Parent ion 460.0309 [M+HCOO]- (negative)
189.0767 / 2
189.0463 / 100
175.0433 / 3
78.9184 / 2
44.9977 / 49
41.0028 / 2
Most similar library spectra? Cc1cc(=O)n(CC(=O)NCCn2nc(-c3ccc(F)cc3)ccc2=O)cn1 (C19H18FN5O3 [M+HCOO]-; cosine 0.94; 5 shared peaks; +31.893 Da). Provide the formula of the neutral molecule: C19H15BrFN3O2. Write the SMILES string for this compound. O=C(NCCn1nc(-c2ccc(F)cc2)ccc1=O)c1cccc(Br)c1. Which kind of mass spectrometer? Orbitrap ID-X. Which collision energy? NCE 60.
